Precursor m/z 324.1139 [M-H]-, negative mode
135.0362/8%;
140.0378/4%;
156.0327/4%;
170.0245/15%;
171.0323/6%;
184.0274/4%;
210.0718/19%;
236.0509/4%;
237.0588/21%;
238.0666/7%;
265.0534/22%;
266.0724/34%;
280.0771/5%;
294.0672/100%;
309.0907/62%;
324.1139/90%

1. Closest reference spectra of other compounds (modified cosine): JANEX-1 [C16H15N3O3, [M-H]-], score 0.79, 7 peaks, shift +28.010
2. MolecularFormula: C18H16FN3O2
3. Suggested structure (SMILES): COc1cc2c(cc1OC)-c1[nH]nc(Nc3cccc(F)c3)c1C2
4. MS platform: Orbitrap ID-X, MSn scans merged into one pseudo-MS2
5. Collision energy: NCE 20/30/40/60 merged
